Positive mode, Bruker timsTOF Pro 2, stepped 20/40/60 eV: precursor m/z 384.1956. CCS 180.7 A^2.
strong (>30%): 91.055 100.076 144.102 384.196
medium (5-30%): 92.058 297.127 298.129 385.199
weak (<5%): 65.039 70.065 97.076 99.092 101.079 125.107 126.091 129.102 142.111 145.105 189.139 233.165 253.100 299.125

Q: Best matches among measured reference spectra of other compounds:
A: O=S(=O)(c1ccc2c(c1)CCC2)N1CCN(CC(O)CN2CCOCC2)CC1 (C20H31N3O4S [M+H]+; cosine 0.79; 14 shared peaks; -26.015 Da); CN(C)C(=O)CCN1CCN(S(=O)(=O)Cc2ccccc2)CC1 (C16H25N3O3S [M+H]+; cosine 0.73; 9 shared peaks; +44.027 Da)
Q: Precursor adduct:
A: [M+H]+
Q: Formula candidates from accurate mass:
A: C18H29N3O4S (+1.2 ppm), C21H26ClN5 (+1.7 ppm), C17H34ClNO4S (-3.6 ppm), C14H25N9O2S (+8.2 ppm), C21H25N3O4 (+10.0 ppm); 64 CHNOPSFCl formulas within 10 ppm
Q: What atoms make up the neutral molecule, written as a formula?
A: C18H29N3O4S
Q: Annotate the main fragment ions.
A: 144.102 C7H14NO2+; 100.076 C5H10NO+; 91.055 C7H7+
Q: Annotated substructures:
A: alcohol, tertiary amine, sulfonamide, benzene ring, piperazine, morpholine
Q: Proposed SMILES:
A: N1(CC(O)CN2CCN(S(=O)(=O)Cc3ccccc3)CC2)CCOCC1
